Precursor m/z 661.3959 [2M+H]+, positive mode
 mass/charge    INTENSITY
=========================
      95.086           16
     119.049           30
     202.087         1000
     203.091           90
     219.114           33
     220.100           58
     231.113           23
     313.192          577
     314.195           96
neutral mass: 330.1943
formula: C19H26N2O3
fragments: 313.192 C19H25N2O2+, 219.114 C12H15N2O2+, 202.087 C12H12NO2+
groups: amide; lactam; alcohol; benzene ring
smiles: CC1(O)CCCN(C(=O)c2cccc(CN3CCCC3=O)c2)CC1
instrument: Bruker timsTOF Pro 2
collision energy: 60 eV
ccs: 235.6
